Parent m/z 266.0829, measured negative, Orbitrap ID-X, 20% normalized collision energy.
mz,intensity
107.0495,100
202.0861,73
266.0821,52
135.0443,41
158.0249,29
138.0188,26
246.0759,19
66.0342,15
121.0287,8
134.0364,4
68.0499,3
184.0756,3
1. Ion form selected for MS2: [M-H]-
2. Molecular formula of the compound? C13H14FNO4
3. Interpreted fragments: 246.0759 C13H12NO4-; 202.0861 C12H12NO2-; 138.0188 C6H4NO3-; 135.0443 C8H7O2-; 107.0495 C7H7O-
4. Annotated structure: O=C(O)C1CC(F)CN1C(=O)OCc1ccccc1
